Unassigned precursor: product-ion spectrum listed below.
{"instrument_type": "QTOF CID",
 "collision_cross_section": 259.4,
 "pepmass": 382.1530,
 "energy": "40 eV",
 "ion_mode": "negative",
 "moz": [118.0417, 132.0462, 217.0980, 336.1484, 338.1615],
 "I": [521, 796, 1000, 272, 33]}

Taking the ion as [M+HCOO]-, the neutral mass is 382.1530 - 44.9982 = 337.1548 Da.
10 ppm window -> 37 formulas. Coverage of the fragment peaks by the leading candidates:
C15H20FN5O3 -0.7 ppm, 100%
C16H24N3O3P -2.2 ppm, 100%
C18H19N5O2 +2.7 ppm, 100%
C13H20ClN9 +5.3 ppm, 100%
C17H23NO6 +6.7 ppm, 100%
Fragment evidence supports C18H19N5O2 and C13H20ClN9 equally; accepted formula C18H19N5O2 at +2.7 ppm with RDBE 12.
Major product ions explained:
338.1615 C18H20N5O2-, loss of CO2
336.1484 C18H18N5O2-, loss of formic acid from the adduct (CH2O2)
217.0980 C12H13N2O2-, loss of C7H7N3O2
132.0462 C8H6NO-, loss of C11H14N4O3
118.0417 C6H4N3-, loss of C13H16N2O4
Match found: C18H19N5O2 / Cc1ccc(NC(=O)c2cn3cccnc3n2)cc1C(=O)NC(C)C
